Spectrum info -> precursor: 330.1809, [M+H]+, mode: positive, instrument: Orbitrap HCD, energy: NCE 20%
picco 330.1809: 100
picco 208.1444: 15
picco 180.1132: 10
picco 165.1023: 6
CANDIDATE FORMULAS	C18H23N3O3 (-1.0 ppm), C14H27F3NO2P (+1.4 ppm), C13H24ClN7O (+1.6 ppm), C11H23N9OS (-3.0 ppm), C12H29Cl2N5O (-3.9 ppm); 17 CHNOPSFCl formulas within 5 ppm
FORMULA	C18H23N3O3
SMILES	CCn1nc(C(C)C)cc1C(=O)N1CCOc2cc(O)ccc2C1
NAME	4-[1-ethyl-3-(propan-2-yl)-1H-pyrazole-5-carbonyl]-2,3,4,5-tetrahydro-1,4-benzoxazepin-8-ol
